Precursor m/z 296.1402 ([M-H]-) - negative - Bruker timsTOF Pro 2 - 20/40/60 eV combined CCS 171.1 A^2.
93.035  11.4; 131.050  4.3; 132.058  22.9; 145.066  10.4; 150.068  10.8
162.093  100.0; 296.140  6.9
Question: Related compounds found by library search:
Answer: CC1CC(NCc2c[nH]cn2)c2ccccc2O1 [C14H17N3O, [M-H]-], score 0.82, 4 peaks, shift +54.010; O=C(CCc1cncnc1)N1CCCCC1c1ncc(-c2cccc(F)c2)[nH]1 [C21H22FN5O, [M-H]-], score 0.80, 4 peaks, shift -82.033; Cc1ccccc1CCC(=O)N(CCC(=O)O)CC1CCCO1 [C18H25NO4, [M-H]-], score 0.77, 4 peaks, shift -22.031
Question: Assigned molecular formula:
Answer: C17H19N3O2
Question: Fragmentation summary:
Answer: 162.093 C10H12NO-; 150.068 C7H8N3O-; 145.066 C10H9O-; 132.058 C7H6N3-; 93.035 C6H5O-
Question: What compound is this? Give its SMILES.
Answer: O=C(NCc1cccnc1)N1CCCC1c1ccc(O)cc1
Question: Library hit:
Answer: 2-(4-hydroxyphenyl)-N-[(pyridin-3-yl)methyl]pyrrolidine-1-carboxamide
